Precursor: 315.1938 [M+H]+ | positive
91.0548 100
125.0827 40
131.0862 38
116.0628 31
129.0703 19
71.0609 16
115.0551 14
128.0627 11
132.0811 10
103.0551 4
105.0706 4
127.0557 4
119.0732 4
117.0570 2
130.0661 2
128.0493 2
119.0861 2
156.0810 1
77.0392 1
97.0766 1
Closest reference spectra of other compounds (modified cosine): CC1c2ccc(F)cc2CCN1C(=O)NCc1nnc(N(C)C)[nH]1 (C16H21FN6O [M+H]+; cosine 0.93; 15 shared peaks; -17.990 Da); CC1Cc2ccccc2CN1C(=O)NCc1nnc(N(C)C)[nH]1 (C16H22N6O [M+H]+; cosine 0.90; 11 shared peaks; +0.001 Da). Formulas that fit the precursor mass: C16H22N6O (+3.2 ppm), C20H26O3 (-5.3 ppm), C13H28F2N2O2S (+8.2 ppm), C17H27FO4 (-9.0 ppm); 22 CHNOPSFCl formulas within 10 ppm. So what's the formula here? C16H22N6O. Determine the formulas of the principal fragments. 131.0862 C10H11+; 129.0703 C10H9+; 128.0627 C10H8+; 125.0827 C5H9N4+; 116.0628 C9H8+; 115.0551 C9H7+; 91.0548 C7H7+; 71.0609 C3H7N2+. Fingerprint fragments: 91.0548 = benzyl/tropylium. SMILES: N(Cc1nnc(N(C)C)[nH]1)C(=O)N1CCc2ccccc2C1C. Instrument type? Bruker timsTOF Pro 2. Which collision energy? 60 eV. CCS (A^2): 179.7.
